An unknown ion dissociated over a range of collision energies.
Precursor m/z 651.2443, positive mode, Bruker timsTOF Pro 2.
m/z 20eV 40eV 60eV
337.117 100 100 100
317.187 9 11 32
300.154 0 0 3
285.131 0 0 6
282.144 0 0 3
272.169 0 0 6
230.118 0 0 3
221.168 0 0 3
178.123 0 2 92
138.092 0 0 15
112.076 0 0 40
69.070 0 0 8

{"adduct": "[2M+Na]+", "formula": "C17H18N2O4", "smiles": "COc1cccc(NC(=O)CNC(=O)c2ccccc2OC)c1"}
